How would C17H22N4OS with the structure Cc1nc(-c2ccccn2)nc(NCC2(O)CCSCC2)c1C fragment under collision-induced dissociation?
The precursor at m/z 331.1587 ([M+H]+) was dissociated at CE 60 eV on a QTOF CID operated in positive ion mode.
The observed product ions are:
strong (>30%): 77.0393 79.0552 [C6H7+] 85.0113 [C4H5S+] 105.0453 [C6H5N2+] 113.0426 [C6H9S+] 143.0617 184.0877 [C11H10N3+] 201.1139 [C11H13N4+] 211.0990 [C12H11N4+] 213.1144 [C12H13N4+] 237.1143 [C14H13N4+] 251.1305 [C15H15N4+]
medium (5-30%): 131.0706 185.0912 186.1024 [C11H12N3+] 200.1074 223.0999 224.1130 238.1243 267.1611 [C16H19N4+]
